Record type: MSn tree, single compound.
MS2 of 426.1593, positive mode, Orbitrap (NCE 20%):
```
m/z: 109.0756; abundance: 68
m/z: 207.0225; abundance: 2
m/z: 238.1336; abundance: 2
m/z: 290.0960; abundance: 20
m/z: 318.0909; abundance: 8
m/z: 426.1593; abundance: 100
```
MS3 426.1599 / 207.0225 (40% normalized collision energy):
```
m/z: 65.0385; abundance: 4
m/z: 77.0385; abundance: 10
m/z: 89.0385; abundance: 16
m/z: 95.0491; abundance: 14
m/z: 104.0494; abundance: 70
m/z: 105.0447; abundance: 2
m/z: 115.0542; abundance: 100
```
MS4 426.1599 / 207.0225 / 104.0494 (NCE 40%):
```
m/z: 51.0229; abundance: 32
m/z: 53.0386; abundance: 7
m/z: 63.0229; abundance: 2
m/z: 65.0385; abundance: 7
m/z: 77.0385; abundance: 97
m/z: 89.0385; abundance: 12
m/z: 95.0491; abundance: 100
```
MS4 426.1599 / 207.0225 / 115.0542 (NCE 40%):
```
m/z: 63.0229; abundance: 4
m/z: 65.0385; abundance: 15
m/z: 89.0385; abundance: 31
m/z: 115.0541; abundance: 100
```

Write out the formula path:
C21H24N5O3S+, minus C12H17N3O gives C9H7N2O2S+
What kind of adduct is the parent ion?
[M+H]+
Composition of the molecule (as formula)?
C21H23N5O3S
Tentative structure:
Cc1ccc(NC(=O)C2CCCN(S(=O)(=O)c3cnn(-c4ccccc4)c3)C2)nc1
